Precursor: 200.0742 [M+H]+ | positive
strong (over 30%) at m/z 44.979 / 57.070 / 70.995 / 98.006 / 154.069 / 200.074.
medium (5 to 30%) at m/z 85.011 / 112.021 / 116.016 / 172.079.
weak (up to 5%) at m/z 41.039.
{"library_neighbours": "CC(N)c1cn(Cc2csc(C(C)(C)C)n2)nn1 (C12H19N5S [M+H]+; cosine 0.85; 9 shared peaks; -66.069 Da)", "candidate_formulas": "C7H7F2N5 (-0.1 ppm), C9H13NO2S (+1.1 ppm), C6H14FNO3S (-4.6 ppm)", "formula": "C9H13NO2S", "neutral_losses": "CO (carbon monoxide) to 172.079, CH2O2 (formic acid (or H2O + CO)) to 154.069", "diagnostic_ions": "57.070 = butyl cation", "smiles": "CC(C)(C)c1nc(CC(=O)O)cs1", "instrument": "Orbitrap ID-X, MSn scans merged into one pseudo-MS2", "collision_energy": "NCE 20/30/40/45/60 merged"}
